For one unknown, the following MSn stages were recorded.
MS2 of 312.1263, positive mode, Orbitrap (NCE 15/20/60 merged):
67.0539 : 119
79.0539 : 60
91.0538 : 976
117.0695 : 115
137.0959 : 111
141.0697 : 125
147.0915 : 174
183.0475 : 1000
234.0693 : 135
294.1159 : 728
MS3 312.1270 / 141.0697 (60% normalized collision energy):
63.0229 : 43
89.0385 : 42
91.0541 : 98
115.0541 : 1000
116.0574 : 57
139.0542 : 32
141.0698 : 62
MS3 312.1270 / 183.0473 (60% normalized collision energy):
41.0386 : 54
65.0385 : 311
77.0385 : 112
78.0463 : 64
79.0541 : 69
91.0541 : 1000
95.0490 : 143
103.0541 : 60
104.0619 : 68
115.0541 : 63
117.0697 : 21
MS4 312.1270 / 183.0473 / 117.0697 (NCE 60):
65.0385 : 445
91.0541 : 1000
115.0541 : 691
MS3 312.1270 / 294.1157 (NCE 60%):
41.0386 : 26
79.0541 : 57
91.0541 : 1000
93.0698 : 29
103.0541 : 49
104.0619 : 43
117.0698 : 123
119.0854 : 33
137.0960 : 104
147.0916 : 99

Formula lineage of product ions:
C15H22NO4S+, minus C6H11NO2 gives C9H11O2S+, minus H2O2S gives C9H9+
C15H22NO4S+, minus H2O gives C15H20NO3S+
ADDUCT	[M+H]+
FORMULA	C15H21NO4S
SMILES	CC(C)c1ccc(S(=O)(=O)NC2CCC(C(=O)O)C2)cc1
